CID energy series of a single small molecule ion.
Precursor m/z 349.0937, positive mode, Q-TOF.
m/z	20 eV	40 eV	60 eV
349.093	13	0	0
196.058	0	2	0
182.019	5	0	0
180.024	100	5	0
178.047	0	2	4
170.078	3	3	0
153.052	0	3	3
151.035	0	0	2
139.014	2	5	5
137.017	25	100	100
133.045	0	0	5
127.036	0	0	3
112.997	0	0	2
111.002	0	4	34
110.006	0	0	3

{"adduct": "[M+H]+", "formula": "C16H14F2N4OS", "smiles": "C1CN(C(=O)NCc2cn3ccsc3n2)Cc2cc(F)cc(F)c21"}
